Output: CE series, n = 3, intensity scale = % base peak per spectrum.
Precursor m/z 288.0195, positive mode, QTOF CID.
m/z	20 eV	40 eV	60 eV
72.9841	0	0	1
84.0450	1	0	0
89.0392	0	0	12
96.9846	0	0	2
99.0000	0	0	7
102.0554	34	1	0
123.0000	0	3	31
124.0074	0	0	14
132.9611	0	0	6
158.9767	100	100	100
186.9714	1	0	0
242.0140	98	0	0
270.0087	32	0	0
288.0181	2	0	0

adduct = [M+H]+
fragments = 270.0087 C12H10Cl2NO2+; 242.0140 C11H10Cl2NO+; 158.9767 C7H5Cl2+; 124.0074 C7H5Cl+; 123.0000 C7H4Cl+; 102.0554 C4H8NO2+; 89.0392 C7H5+
formula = C12H11Cl2NO3
name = 1-[2-(2,6-dichlorophenyl)acetamido]cyclopropane-1-carboxylic acid
smiles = O=C(Cc1c(Cl)cccc1Cl)NC1(C(=O)O)CC1
